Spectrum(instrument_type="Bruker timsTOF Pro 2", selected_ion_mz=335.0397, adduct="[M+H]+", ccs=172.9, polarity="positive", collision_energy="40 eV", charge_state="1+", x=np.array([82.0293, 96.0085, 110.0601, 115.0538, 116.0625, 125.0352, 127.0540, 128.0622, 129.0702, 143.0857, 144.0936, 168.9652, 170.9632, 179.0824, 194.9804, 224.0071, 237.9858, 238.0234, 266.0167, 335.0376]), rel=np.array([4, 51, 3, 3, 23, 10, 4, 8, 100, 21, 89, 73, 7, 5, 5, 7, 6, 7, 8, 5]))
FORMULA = C15H15BrN2O2
RDBE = 9
SMILES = O=C(c1ccon1)N1CCC(c2ccc(Br)cc2)CC1
